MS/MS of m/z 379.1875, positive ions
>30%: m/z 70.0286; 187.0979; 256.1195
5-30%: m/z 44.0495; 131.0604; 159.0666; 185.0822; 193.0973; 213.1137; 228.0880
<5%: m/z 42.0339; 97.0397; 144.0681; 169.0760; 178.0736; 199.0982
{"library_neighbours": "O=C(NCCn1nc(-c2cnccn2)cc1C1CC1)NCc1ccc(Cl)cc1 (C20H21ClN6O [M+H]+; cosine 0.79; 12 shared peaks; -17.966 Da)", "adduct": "[M+H]+", "formula": "C20H22N6O2", "fragments": "256.1195 C13H14N5O+, 213.1137 C12H13N4+, 193.0973 C10H13N2O2+, 187.0979 C10H11N4+, 185.0822 C10H9N4+, 159.0666 C8H7N4+, 70.0286 C3H4NO+, 44.0495 C2H6N+", "smiles": "COc1ccccc1NC(=O)NCCn1nc(-c2cnccn2)cc1C1CC1", "instrument": "Orbitrap ID-X", "collision_energy": "60% (normalized)"}
